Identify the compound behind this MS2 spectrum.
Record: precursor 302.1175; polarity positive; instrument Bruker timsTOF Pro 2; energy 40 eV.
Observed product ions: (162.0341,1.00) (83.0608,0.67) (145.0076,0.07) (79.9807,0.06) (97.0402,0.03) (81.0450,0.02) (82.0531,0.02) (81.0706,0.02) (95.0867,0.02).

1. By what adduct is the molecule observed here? [M+H]+
2. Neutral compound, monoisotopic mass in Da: 301.1096
3. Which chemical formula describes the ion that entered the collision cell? C12H20N3O4S+
4. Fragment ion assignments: 145.0076 C4H5N2O2S+, 83.0608 C4H7N2+, 79.9807 H2NO2S+
5. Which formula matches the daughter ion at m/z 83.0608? C4H7N2+
6. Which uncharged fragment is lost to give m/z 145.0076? C8H15NO2
7. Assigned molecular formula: C12H19N3O4S
8. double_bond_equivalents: 5
9. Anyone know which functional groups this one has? carboxylic acid; sulfonamide; pyrazole
10. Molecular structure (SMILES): Cn1nccc1S(=O)(=O)NC1(CC(=O)O)CCCCC1
